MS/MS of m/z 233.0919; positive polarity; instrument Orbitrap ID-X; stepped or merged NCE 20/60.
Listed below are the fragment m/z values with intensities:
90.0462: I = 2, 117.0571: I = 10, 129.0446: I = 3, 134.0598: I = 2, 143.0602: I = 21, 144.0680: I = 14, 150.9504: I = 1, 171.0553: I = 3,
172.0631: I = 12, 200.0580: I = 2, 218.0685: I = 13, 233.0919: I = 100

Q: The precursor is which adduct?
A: [M+H]+
Q: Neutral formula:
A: C12H12N2O3
Q: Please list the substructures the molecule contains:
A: carboxylic acid, methoxy, benzene ring, imidazole
Q: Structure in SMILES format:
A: c1(-n2cnc(C(=O)O)c2)cc(C)ccc1OC
Q: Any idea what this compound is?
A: 1-(2-methoxy-5-methylphenyl)-1H-imidazole-4-carboxylic acid
